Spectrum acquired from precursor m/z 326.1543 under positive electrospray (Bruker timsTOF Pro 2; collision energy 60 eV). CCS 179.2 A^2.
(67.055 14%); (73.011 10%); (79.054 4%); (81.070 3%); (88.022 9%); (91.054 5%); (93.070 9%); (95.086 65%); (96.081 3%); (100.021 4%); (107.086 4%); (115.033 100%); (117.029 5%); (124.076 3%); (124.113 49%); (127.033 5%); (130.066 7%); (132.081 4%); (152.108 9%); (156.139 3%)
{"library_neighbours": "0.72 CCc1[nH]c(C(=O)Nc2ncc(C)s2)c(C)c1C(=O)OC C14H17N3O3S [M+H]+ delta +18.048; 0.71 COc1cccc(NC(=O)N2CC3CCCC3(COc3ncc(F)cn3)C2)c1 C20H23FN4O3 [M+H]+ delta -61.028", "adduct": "[M+H]+", "neutral_mass": "325.1460", "candidate_formulas": "C13H28NO4PS (-2.0 ppm), C13H17F2N7O (+2.3 ppm), C15H23N3O3S (+3.1 ppm), C12H27N3O3S2 (-7.3 ppm); 36 CHNOPSFCl formulas within 10 ppm", "formula": "C15H23N3O3S", "smiles": "COC(=O)C1(NCC(=O)Nc2nc(C)cs2)CCC(C)CC1"}
